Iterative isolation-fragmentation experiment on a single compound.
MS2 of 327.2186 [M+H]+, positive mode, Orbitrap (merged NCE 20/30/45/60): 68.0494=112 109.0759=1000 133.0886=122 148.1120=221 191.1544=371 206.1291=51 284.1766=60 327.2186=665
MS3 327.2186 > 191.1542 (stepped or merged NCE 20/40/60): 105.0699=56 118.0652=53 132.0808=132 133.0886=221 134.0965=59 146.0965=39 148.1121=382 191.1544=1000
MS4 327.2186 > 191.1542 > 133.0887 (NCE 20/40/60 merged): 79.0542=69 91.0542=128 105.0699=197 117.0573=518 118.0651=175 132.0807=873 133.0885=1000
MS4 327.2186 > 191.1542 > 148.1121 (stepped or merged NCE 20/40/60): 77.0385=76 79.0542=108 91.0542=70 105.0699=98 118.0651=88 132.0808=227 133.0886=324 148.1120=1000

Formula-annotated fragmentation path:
C19H27N4O+ -(C7H8N2O)-> C12H19N2+ -(C3H8N)-> C9H11N+
C19H27N4O+ -(C7H8N2O)-> C12H19N2+ -(C2H5N)-> C10H14N+
Give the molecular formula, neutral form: C19H26N4O. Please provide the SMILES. Cc1cccc(N2CCN(C(=O)Cc3c(C)n[nH]c3C)CC2)c1C.
